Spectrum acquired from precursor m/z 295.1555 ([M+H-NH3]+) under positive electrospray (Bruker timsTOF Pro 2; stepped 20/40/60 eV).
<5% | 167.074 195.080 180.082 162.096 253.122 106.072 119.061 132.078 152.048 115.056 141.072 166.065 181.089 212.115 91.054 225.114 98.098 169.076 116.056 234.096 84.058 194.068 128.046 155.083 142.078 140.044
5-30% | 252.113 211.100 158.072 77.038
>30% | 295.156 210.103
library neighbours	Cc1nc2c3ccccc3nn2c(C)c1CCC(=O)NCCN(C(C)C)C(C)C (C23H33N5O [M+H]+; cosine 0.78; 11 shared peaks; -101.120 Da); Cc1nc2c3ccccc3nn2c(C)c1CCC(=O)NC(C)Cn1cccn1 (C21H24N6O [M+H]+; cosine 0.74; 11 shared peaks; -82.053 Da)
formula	C17H21N5O
fragments	253.122 C15H15N3O+, 252.113 C15H14N3O+, 210.103 C13H12N3+, 77.038 C6H5+
smiles	Cc1nc2c3ccccc3nn2c(C)c1CCC(=O)NCCN
